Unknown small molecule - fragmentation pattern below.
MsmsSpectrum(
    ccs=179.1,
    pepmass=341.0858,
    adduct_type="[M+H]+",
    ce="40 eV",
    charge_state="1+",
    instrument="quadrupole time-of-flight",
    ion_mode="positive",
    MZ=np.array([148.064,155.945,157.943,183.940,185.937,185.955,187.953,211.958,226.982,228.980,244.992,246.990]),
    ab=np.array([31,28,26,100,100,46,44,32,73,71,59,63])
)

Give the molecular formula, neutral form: C15H21BrN2O2. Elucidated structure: CC1CCCCC1OCCNC(=O)c1cncc(Br)c1.
